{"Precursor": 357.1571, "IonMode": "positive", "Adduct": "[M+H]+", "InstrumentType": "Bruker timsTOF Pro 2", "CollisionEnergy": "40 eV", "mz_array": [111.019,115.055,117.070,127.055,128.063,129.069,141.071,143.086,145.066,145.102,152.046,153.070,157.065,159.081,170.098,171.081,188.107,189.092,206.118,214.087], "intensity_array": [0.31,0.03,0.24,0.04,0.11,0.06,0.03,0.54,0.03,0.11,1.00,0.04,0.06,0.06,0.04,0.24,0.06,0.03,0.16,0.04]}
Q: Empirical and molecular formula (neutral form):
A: C18H20N4O4
Q: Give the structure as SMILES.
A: C(=O)(Nc1cc(OC)ncn1)N1CCC(c2ccccc2C(=O)O)CC1
